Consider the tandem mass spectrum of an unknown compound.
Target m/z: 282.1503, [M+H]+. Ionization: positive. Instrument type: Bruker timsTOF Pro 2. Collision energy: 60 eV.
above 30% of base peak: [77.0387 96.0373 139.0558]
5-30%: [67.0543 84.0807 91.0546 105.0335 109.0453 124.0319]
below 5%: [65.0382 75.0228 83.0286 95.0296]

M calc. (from [M+H]+): 282.1503 - 1.0073 = 281.1430 Da
Candidate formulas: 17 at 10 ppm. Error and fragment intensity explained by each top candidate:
C15H20FNO3 +1.1 ppm, 100%
C11H19N7S +2.7 ppm, 39%
C18H19NO2 +5.1 ppm, 80%
C13H17F2N5 -7.7 ppm, 64%
m/z 96.0373 unexplained by C18H19NO2; explained by C15H20FNO3 as C6H5F+.
Formula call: C15H20FNO3 | +1.1 ppm | RDBE 6
Observed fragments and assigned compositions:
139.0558 C8H8FO+, loss of C7H13NO2
124.0319 C7H5FO+, loss of C8H16NO2
105.0335 C7H5O+, loss of C8H16FNO2
96.0373 C6H5F+, loss of C9H16NO3
77.0387 C6H5+, loss of C9H16FNO3; phenyl
The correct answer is 2-(3-fluoro-4-methoxyphenyl)-N-[(1R,2S)-2-(methoxymethyl)cyclobutyl]acetamide, C15H20FNO3, SMILES COCC1CCC1NC(=O)Cc1ccc(OC)c(F)c1.
